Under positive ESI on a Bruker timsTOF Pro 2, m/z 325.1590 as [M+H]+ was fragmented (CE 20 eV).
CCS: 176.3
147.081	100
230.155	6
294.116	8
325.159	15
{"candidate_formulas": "C11H19F3N6O2 (-1.3 ppm), C16H24N2O3S (+3.0 ppm), C11H25ClN6OS (+5.6 ppm), C18H25ClO3 (+7.7 ppm), C11H22F2N6OS (-8.2 ppm); 39 CHNOPSFCl formulas within 10 ppm", "formula": "C16H24N2O3S", "precursor_ion": "C16H25N2O3S+", "rdbe": "6", "smiles": "CCCc1ccc(C(=O)N2CCCC(S(=O)(=O)NC)C2)cc1"}
